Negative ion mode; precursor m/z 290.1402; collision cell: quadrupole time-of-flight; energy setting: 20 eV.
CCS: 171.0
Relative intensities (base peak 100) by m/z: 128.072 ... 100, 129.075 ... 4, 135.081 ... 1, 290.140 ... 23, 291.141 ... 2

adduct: [M-H]-
candidate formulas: C9H21N7O2S (-0.9 ppm), C16H21NO4 (+1.4 ppm), C14H26FNS2 (-5.5 ppm); 17 CHNOPSFCl formulas within 10 ppm
formula: C16H21NO4
precursor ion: C16H20NO4-
smiles: COc1cc(CC(=O)N2CCC(C)(C(=O)O)C2)ccc1C
name: 1-[2-(3-methoxy-4-methylphenyl)acetyl]-3-methylpyrrolidine-3-carboxylic acid
